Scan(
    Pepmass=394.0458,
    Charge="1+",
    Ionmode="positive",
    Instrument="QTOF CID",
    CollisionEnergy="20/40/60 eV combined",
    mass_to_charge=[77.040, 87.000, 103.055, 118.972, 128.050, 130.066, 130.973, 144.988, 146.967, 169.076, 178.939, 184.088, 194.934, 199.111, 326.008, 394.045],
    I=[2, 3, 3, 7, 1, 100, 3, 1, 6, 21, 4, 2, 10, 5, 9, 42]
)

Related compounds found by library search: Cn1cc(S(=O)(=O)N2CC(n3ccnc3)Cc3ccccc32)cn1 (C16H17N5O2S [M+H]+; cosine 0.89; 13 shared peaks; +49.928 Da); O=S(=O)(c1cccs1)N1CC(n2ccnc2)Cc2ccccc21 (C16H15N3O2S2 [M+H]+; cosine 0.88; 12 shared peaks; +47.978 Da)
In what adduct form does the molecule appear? [M+H]+
Formulas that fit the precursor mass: C10H7F4N9O2S (+1.4 ppm), C17H16ClN3O2S2 (+3.2 ppm), C13H15NO11S (+4.9 ppm); 205 CHNOPSFCl formulas within 10 ppm
Neutral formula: C17H16ClN3O2S2
Interpreted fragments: 194.934 C5H4ClO2S2+; 169.076 C11H9N2+; 130.066 C9H8N+
Precursor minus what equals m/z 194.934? C12H13N3
Compound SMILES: Cc1cc(S(=O)(=O)N2CC(n3ccnc3)Cc3ccccc32)sc1Cl
